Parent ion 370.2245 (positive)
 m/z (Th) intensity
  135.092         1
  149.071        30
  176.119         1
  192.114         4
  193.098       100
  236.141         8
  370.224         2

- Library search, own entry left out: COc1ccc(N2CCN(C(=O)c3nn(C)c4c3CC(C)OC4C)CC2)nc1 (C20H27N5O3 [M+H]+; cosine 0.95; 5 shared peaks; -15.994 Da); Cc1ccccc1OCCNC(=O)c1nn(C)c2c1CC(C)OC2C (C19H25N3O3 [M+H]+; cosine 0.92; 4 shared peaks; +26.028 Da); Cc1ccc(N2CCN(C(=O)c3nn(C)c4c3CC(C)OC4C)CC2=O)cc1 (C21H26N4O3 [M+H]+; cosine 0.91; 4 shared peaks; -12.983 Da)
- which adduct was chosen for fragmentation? [M+H]+
- What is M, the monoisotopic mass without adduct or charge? 369.2165
- Predicted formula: C20H27N5O2
- Write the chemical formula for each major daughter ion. 236.141 C12H18N3O2+, 193.098 C10H13N2O2+, 192.114 C10H14N3O+, 149.071 C8H9N2O+
- Proposed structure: Cc1ccnc(N2CCN(C(=O)c3nn(C)c4c3CC(C)OC4C)CC2)c1
- Instrument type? Bruker timsTOF Pro 2
- CE: 40 eV
- CCS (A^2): 190.1
